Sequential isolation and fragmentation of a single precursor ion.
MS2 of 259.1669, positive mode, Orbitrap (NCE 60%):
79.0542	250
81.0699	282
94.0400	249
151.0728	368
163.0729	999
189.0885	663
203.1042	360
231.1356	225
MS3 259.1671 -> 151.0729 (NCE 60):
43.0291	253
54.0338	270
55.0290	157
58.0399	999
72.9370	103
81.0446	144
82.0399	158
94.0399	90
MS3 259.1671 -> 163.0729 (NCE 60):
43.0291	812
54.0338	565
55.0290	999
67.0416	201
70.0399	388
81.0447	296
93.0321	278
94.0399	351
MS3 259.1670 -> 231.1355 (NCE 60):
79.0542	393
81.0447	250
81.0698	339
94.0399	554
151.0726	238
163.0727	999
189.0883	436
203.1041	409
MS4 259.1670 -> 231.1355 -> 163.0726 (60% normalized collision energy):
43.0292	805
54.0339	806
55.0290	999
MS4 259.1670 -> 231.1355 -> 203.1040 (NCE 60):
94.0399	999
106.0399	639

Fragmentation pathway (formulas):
C13H19N6+ -(C7H12)-> C6H7N6+
C13H19N6+ -(C2H4)-> C11H15N6+ -(C5H8)-> C6H7N6+
C13H19N6+ -(C2H4)-> C11H15N6+ -(C2H4)-> C9H11N6+
Question: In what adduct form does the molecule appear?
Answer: [M+H]+
Question: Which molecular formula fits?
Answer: C13H18N6
Question: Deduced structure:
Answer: CCn1c(-c2ccn[nH]2)nnc1N1CC2CCC2C1
